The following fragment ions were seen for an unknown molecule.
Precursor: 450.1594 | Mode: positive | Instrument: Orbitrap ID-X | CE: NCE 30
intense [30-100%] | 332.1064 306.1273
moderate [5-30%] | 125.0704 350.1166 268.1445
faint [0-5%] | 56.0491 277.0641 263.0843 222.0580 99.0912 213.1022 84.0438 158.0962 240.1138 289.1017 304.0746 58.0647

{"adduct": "[M+H]+", "formula": "C23H23N5O3S", "smiles": "CC1=C(c2ccccc2)S(=O)(=O)N=C1N1CCCN(C(=O)Nc2cccc(C#N)c2)CC1", "name": "N-(3-CYANOPHENYL)-4-(4-METHYL-1,1-DIOXIDO-5-PHENYL-3-ISOTHIAZOLYL)-1,4-DIAZEPANE-1-CARBOXAMIDE"}
